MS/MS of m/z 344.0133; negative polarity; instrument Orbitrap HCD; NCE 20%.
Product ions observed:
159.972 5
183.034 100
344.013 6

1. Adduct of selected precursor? [M-H]-
2. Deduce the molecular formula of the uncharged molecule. C12H13Cl2N5OS
3. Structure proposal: CCc1nnc(SCC(=O)Nc2cc(Cl)cc(Cl)c2)n1N
